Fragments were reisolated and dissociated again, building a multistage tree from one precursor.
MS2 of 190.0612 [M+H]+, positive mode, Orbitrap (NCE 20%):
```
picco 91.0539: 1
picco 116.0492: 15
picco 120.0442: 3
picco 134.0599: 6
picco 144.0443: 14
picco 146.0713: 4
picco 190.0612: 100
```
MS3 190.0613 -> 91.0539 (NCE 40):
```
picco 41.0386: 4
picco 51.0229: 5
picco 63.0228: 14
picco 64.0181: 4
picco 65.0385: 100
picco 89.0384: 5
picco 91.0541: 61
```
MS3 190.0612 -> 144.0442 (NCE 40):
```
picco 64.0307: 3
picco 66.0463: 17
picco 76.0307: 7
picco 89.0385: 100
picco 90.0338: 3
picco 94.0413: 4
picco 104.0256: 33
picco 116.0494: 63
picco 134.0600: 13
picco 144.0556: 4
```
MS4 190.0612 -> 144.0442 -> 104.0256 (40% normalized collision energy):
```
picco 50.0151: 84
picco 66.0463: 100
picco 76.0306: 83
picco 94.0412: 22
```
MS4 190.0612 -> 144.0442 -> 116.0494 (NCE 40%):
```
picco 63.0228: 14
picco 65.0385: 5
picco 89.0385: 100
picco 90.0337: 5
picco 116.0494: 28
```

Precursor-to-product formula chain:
C9H8N3O2+ -(H2N2O)-> C9H6NO+ -(C2H2N)-> C7H4O+
C9H8N3O2+ -(H2N2O)-> C9H6NO+ -(CO)-> C8H6N+
{"formula": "C9H7N3O2", "smiles": "O=C(O)c1ccccc1-n1ccnn1", "name": "2-(1H-1,2,3-TRIAZOL-1-YL)BENZOIC ACID"}
